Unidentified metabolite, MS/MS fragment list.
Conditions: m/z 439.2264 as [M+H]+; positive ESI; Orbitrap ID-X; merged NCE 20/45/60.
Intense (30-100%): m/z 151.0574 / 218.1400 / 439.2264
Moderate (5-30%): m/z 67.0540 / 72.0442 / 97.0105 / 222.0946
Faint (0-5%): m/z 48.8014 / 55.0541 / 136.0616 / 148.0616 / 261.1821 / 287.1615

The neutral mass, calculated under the [M+H]+ assumption, is 439.2264 - 1.0073 = 438.2191 Da.
The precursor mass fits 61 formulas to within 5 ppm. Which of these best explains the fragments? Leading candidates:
C20H28F2N6O3 +0.1 ppm, 90%
C18H30F4N6S +0.6 ppm, 89%
C23H30N6OS -2.4 ppm, 99%
Flag: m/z 97.0105 has no C20H28F2N6O3-derived formula; C23H30N6OS gives C5H5S+.
C23H30N6OS explains the most fragment signal, so it is taken as the formula (-2.4 ppm, 12 rings plus double bonds).
Top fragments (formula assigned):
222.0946 C12H16NOS+, loss of C11H15N5
218.1400 C11H16N5+, loss of C12H15NOS
151.0574 C9H11S+, loss of C14H20N6O
148.0616 C6H6N5+, loss of C17H25NOS
97.0105 C5H5S+, loss of C18H26N6O
72.0442 C3H6NO+, loss of C20H25N5S
67.0540 C5H7+, loss of C18H24N6OS
Cleavage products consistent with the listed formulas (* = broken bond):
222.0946 *CCNC(=O)C1(c2cccs2)CCCC1
218.1400 *n1ncc2c(N3CCCCCC3)ncnc21
151.0574 *C1(c2cccs2)CCCC1
72.0442 *CCNC(*)=O
Note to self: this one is s1cccc1C1(C(=O)NCCn2ncc3c(N4CCCCCC4)ncnc32)CCCC1, C23H30N6OS.
